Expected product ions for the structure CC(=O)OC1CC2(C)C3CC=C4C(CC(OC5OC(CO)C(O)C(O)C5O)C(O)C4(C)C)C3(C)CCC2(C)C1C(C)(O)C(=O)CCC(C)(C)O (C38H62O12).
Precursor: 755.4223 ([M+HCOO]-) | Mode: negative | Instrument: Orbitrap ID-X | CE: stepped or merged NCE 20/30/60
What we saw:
59.0135 999 "C2H3O2-"
71.0135 374 "C3H3O2-"
73.0291 147 "C3H5O2-"
85.0291 170 "C4H5O2-"
101.0240 441 "C4H5O3-"
113.0241 263 "C5H5O3-"
161.0450 874 "C6H9O5-"
